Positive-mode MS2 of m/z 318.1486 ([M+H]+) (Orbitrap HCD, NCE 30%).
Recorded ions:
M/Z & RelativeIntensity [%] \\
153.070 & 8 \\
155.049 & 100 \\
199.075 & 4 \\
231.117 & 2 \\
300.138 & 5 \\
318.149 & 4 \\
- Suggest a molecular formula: C21H19NO2
- Proposed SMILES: O=C(c1ccc2ccccc2c1)N1CCOC(c2ccccc2)C1
